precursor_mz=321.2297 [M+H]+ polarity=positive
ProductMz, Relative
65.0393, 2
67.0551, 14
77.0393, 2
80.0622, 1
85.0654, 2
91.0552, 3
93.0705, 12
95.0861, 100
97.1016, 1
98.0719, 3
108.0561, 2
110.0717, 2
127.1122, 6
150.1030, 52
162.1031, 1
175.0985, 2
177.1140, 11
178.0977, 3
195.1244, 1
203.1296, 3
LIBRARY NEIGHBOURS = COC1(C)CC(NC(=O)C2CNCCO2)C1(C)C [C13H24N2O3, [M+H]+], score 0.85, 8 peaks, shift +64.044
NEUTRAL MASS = 320.2212
CANDIDATE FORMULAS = C10H28N10S (+1.6 ppm), C17H28N4O2 (+3.7 ppm), C17H36OS2 (+5.2 ppm), C16H32O6 (+7.9 ppm); 12 CHNOPSFCl formulas within 10 ppm
FORMULA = C17H28N4O2
GROUPS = lactam; methoxy; secondary amine; pyrazole
SMILES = COC1(C)CC(NC2CCCN(c3ccn(C)n3)C2=O)C1(C)C
INSTRUMENT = Bruker timsTOF Pro 2
COLLISION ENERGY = 40 eV
CCS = 185.0
